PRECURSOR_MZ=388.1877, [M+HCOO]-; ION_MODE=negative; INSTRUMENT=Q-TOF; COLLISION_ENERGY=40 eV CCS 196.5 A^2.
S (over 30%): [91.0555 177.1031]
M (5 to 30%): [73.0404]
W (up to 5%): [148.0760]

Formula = C19H25N3O3
Fragments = 177.1031 C10H13N2O-; 91.0555 C7H7-; 73.0404 C2H5N2O-
Groups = amide; urea; benzene ring; furan
Smiles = Cc1cc(C(C)NC(=O)NCC(=O)NCCc2ccccc2)c(C)o1
